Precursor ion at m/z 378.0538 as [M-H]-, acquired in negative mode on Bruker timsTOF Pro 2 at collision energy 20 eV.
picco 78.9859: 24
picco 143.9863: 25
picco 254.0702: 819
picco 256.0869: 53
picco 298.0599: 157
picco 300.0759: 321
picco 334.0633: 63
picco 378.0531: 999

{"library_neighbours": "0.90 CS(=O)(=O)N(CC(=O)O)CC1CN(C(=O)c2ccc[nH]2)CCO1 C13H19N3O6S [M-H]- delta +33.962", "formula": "C13H18ClN3O6S", "groups": "carboxylic acid, amide, sulfonamide, morpholine, aryl chloride", "smiles": "S(C)(=O)(=O)N(CC(=O)O)CC1CN(C(=O)c2cc(Cl)c[nH]2)CCO1"}
